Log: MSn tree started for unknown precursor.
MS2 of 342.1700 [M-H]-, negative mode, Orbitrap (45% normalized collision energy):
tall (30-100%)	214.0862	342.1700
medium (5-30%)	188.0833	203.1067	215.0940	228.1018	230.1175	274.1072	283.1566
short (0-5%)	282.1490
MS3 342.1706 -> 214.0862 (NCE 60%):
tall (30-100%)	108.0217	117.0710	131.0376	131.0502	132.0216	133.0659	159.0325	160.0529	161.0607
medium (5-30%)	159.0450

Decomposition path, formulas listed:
C20H24NO4- -(C7H12O2)-> C13H12NO2-
- Predicted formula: C20H25NO4
- What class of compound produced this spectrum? Anisoles
- Best-matching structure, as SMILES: COc1ccc(C2(C#N)CCC(C(=O)O)CC2)cc1OC1CCCC1
- What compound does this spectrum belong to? Cilomilast
